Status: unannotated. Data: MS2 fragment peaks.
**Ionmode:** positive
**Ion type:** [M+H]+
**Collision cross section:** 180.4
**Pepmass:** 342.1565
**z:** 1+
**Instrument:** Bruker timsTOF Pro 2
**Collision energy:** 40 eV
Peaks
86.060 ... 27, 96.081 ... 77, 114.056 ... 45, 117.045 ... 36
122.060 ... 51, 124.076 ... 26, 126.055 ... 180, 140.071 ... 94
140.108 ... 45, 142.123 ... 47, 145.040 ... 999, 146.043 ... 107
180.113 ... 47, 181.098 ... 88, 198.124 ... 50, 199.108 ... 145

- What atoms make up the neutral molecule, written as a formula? C17H19N5O3
- Library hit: N-methyl-5-oxo-1-(1-{1H-pyrrolo[3,2-b]pyridine-3-carbonyl}azetidin-3-yl)pyrrolidine-3-carboxamide
- Proposed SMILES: CNC(=O)C1CC(=O)N(C2CN(C(=O)c3c[nH]c4cccnc34)C2)C1
